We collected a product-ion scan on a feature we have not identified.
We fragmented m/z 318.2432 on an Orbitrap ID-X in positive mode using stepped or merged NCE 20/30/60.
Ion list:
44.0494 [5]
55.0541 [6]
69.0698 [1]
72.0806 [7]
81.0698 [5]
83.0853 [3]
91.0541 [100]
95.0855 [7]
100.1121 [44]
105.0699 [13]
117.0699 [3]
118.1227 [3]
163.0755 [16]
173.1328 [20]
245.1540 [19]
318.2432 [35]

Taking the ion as [M+H]+, the neutral mass is 318.2432 - 1.0073 = 317.2359 Da.
Formula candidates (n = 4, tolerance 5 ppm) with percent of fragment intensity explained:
C13H31N7S -0.8 ppm, 39%
C20H31NO2 +1.4 ppm, 100%
C17H32FNO3 -2.2 ppm, 32%
C15H32ClN5 +4.1 ppm, 31%
C13H31N7S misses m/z 118.1227; C20H31NO2 gets it as C6H16NO+.
The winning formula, C20H31NO2, shows a +1.4 ppm deviation and RDBE 6.
Peak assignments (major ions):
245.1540 C16H21O2+, loss of diethylamine (C4H11N)
173.1328 C13H17+, loss of C7H15NO2
163.0755 C10H11O2+, loss of C10H21N
105.0699 C8H9+, loss of C12H23NO2
100.1121 C6H14N+, loss of C14H18O2
91.0541 C7H7+, loss of C13H25NO2; benzyl/tropylium
72.0806 C4H10N+, loss of C16H22O2
Structural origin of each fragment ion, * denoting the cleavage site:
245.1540 *CCOC(=O)C(c1ccccc1)C1CCCCC1
173.1328 *C(c1ccccc1)C1CCCCC1
163.0755 *CCOC(=O)C(*)c1ccccc1
100.1121 *CCN(CC)CC
Hit: drofenine, C20H31NO2, CCN(CC)CCOC(=O)C(c1ccccc1)C1CCCCC1
